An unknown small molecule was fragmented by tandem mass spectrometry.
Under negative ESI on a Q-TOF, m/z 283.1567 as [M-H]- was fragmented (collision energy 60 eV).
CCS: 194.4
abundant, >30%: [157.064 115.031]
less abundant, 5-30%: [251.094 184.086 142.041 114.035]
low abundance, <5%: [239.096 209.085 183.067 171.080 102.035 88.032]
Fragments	183.067 C10H7N4-, 157.064 C11H9O-, 142.041 C8H4N3-
Formula	C16H20N4O
Smiles	Cc1nnc(-c2ccc(C(=O)NC3(C(C)C)CC3)cc2)[nH]1
